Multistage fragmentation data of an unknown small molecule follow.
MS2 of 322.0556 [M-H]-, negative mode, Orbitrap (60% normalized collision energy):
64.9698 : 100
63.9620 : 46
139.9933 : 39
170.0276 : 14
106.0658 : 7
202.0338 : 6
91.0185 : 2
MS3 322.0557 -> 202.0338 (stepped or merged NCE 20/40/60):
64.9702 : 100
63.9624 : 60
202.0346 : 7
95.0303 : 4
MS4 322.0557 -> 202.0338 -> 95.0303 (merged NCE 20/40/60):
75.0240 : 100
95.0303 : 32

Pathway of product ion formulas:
C15H13FNO4S- -(C7H4O2)-> C8H9FNO2S- -(C2H5NO2S)-> C6H4F-
FORMULA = C15H14FNO4S
SMILES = O=S(=O)(c1ccc(C(=O)O)cc1)N(C)Cc1ccc(F)cc1
